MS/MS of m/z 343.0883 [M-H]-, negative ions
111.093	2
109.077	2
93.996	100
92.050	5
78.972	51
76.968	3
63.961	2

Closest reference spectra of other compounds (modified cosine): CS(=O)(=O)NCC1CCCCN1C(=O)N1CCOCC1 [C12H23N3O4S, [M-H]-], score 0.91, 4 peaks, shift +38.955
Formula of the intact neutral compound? C15H21ClN2O3S
Which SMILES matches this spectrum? Cc1cc(Cl)cc(C(=O)NCC2CCCC2NS(C)(=O)=O)c1
Which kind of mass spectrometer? Bruker timsTOF Pro 2
Energy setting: 60 eV
Collision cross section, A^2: 178.3
